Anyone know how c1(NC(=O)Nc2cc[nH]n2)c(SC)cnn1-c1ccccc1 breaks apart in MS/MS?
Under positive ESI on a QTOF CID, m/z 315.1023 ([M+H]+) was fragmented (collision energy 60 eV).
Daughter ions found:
163.0323=16 / 159.0794=31 / 158.0714=43 (C9H8N3+) / 157.0642=13 / 143.0601=16 (C9H7N2+) / 142.0527=24 (C9H6N2+) / 132.0685=87 / 131.0606=82 / 129.0463=13 / 119.0606=38 / 117.0573=22 / 110.0352=100 (C4H4N3O+) / 106.0651=14 / 104.0499=38 / 103.0421=17 / 92.0500=16 / 86.0065=13 / 84.0560=48 (C3H6N3+) / 82.0405=35 (C3H4N3+) / 77.0391=32 (C6H5+)
Collision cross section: 175.9
